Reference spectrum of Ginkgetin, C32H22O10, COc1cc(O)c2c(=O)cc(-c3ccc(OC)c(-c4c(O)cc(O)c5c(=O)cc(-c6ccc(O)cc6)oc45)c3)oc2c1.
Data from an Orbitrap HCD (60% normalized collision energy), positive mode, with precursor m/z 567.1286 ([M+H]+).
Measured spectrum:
65.0383 4; 111.0438 4; 121.0282 100; 145.0284 3; 167.0340 17; 281.0821 2; 283.0611 4; 311.0929 4; 417.0627 3; 431.0789 5; 535.1053 4
